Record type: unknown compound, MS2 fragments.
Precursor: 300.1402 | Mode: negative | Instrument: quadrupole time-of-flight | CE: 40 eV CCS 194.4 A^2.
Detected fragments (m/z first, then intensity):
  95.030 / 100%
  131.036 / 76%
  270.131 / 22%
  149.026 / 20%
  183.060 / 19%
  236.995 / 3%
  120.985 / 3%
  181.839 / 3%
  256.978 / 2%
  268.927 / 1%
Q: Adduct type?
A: [M-H]-
Q: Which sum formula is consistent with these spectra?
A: C18H20FNO2
Q: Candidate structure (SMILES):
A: CCC(CO)C(=O)NC(c1ccccc1)c1ccc(F)cc1
